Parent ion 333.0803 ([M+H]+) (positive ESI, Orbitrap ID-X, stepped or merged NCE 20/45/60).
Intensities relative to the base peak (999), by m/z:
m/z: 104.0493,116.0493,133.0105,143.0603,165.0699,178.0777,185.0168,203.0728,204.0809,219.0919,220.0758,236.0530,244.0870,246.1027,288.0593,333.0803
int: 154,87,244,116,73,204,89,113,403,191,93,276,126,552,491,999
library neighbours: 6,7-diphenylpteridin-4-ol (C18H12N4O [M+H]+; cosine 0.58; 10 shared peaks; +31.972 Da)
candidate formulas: C18H12N4OS (-0.5 ppm), C16H14FN2O3P (+1.3 ppm), C13H15F2N2O4P (-2.2 ppm), C11H18F2O7S (-3.3 ppm), C12H14ClF5N2O (+4.6 ppm); 43 CHNOPSFCl formulas within 5 ppm
formula: C18H12N4OS
class: Organoheterocyclic compounds > Pteridines and derivatives
groups: benzene ring; pyrimidine
name: SCR7 pyrazine
smiles: O=c1[nH]c(=S)[nH]c2nc(-c3ccccc3)c(-c3ccccc3)nc12
